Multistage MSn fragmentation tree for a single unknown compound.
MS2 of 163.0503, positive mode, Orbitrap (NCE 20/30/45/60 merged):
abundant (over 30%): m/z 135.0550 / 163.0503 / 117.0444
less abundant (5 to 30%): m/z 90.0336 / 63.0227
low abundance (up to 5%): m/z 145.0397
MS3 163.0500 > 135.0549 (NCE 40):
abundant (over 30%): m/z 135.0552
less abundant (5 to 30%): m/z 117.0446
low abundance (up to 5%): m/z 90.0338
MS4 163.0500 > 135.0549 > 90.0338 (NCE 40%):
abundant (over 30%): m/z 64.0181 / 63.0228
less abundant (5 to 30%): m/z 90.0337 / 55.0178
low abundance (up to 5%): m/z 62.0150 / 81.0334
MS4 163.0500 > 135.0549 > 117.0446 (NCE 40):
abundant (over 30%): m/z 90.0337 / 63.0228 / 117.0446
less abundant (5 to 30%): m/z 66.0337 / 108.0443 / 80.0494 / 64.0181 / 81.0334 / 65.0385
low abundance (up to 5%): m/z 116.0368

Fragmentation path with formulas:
C8H7N2O2+ -(CO)-> C7H7N2O+ -(CH3NO)-> C6H4N+
C8H7N2O2+ -(CO)-> C7H7N2O+ -(H2O)-> C7H5N2+
adduct: [M+H]+
formula: C8H6N2O2
smiles: O=C(O)c1ccc2[nH]ccc2n1
